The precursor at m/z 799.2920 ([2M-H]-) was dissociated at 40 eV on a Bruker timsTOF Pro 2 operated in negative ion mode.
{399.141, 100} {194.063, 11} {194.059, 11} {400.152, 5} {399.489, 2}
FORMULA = C21H19F3N4O
